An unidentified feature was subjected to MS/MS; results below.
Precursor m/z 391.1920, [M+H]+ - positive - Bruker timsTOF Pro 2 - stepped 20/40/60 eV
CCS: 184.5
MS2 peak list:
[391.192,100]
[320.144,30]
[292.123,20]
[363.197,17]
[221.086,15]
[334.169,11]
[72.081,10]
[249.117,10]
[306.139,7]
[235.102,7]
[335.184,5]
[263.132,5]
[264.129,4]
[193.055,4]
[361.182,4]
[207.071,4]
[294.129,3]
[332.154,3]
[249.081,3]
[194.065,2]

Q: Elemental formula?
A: C18H26N6O2S
Q: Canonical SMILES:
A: C1(C)CN(c2nc3c(c(N4CC(=O)N(C)C(C)C4)n2)SCC3)CC(=O)N1C
Q: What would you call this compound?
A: 4-[4-(3,4-dimethyl-5-oxopiperazin-1-yl)-6H,7H-thieno[3,2-d]pyrimidin-2-yl]-1,6-dimethylpiperazin-2-one
